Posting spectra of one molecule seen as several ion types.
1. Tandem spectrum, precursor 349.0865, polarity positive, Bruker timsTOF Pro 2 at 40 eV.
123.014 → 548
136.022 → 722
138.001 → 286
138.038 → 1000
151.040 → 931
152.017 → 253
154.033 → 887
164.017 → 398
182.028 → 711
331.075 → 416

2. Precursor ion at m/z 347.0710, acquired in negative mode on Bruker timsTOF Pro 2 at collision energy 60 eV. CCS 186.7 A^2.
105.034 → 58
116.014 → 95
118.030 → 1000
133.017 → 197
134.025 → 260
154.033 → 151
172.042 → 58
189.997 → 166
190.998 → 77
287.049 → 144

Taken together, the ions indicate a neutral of 348.0792 from 349.0865 as [M+H]+, 348.0783 from 347.0710 as [M-H]-.
1. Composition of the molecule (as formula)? C16H16N2O5S
2. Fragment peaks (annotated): from the [M+H]+ precursor, 182.028 C8H8NO2S+, 154.033 C7H8NOS+, 151.040 C8H7O3+, 138.038 C7H8NS+, 136.022 C7H6NS+
3. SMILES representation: COc1cc(NC(=O)c2cnc(C3CCCO3)s2)ccc1C(=O)O
4. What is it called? 2-methoxy-4-[2-(oxolan-2-yl)-1,3-thiazole-5-amido]benzoic acid
